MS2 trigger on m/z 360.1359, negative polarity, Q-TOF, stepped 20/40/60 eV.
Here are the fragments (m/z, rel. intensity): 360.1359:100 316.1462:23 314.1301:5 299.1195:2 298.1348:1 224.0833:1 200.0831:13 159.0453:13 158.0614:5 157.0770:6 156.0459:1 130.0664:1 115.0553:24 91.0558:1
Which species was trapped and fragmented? [M-H]-. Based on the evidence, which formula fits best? C21H19N3O3. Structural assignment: O=C(NC1(C(=O)O)Cc2ccccc2C1)c1cnn(Cc2ccccc2)c1.
